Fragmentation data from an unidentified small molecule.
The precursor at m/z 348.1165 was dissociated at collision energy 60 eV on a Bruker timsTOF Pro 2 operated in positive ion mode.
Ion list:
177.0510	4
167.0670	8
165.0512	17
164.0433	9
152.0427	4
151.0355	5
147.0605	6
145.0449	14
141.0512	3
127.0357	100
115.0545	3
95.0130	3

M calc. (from [M+H]+): 348.1165 - 1.0073 = 347.1092 Da
We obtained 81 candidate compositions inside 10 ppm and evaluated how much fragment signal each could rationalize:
C14H16F3N3O4 -0.2 ppm, 100%
C12H13N9O4 +0.5 ppm, 100%
C12H21N5O3S2 +1.8 ppm, 100%
C17H15F2N3O3 +3.1 ppm, 100%
Equally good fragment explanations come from C17H15F2N3O3 and C12H13N9O4. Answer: C17H15F2N3O3, with +3.1 ppm error and RDBE 11.
Explained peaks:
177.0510 C11H7F2+, loss of C6H9N3O3
167.0670 C10H9F2+, loss of C7H7N3O3
165.0512 C10H7F2+, loss of C7H9N3O3
164.0433 C10H6F2+, loss of C7H10N3O3
152.0427 C9H6F2+, loss of C8H10N3O3
151.0355 C9H5F2+, loss of C8H11N3O3
147.0605 C10H8F+, loss of C7H8FN3O3
145.0449 C10H6F+, loss of C7H10FN3O3
127.0357 C7H5F2+, loss of C10H11N3O3
Structural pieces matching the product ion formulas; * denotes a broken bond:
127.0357 *C(*)c1ccc(F)c(F)c1
Answer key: 5-(3,4-difluorophenyl)-1-{[5-(furan-2-yl)-1,3,4-oxadiazol-2-yl]methyl}pyrrolidin-3-ol (C17H15F2N3O3); SMILES OC1CC(c2ccc(F)c(F)c2)N(Cc2nnc(-c3ccco3)o2)C1
